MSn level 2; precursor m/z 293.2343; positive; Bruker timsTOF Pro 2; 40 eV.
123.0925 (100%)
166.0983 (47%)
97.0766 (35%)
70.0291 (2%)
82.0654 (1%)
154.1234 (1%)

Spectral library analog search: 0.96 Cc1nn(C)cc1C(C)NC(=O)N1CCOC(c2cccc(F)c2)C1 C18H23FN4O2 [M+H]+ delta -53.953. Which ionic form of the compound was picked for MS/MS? [M+H]+. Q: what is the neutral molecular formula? C16H28N4O. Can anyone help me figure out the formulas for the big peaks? 166.0983 C8H12N3O+; 123.0925 C7H11N2+; 97.0766 C5H9N2+. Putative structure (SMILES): Cc1c(C(C)NC(=O)N(C)CC2CCCCC2)cnn1C.
